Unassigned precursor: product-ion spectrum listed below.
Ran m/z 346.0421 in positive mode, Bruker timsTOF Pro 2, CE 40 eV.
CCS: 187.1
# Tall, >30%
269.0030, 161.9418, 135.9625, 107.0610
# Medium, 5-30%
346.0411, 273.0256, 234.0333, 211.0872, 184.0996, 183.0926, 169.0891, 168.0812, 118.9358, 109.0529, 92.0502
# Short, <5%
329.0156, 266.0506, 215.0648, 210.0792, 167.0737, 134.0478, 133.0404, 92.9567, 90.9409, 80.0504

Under [M+H]+, neutral M equals 346.0421 - 1.0073 = 345.0348 Da.
Mass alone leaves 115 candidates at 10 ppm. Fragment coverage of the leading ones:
C12H13FN3O4PS -0.1 ppm, 100%
C8H14Cl2FN7OS +1.9 ppm, 97%
C16H12ClN3O2S +2.7 ppm, 99%
Equal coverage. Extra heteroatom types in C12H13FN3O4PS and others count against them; C16H12ClN3O2S stands (+2.7 ppm, RDBE 12).
Can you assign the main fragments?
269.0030 C10H8ClN3O2S+, loss of C6H5
211.0872 C13H11N2O+, loss of C3H2ClNOS
184.0996 C12H12N2+, loss of C4HClNO2S
183.0926 C12H11N2+, loss of C4H2ClNO2S
161.9418 C4HClNO2S+, loss of C12H12N2
135.9625 C3H3ClNOS+, loss of C13H10N2O
118.9358 C3ClOS+, loss of C13H13N3O
107.0610 C6H7N2+, loss of C10H6ClNO2S
92.0502 C6H6N+, loss of C10H7ClN2O2S
Likely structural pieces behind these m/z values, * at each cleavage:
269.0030 *Nc1ccc(NC(=O)c2snc(O)c2Cl)cc1
211.0872 *C(=O)Nc1ccc(Nc2ccccc2)cc1
184.0996 *Nc1ccc(Nc2ccccc2)cc1
183.0926 *Nc1ccc(Nc2ccccc2)cc1
This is 4-chloro-3-hydroxy-N-[4-(phenylamino)phenyl]-1,2-thiazole-5-carboxamide (C16H12ClN3O2S): c1(Nc2ccc(NC(=O)c3snc(O)c3Cl)cc2)ccccc1
